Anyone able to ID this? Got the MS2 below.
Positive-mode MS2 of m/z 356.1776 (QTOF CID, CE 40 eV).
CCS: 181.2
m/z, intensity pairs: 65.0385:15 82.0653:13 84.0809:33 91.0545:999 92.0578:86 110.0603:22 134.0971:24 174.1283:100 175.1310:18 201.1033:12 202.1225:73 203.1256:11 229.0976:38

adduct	[M+H]+
formula	C20H22FN3O2
smiles	NC(=O)c1ccc(F)c(NC(=O)C2CCCN(Cc3ccccc3)C2)c1
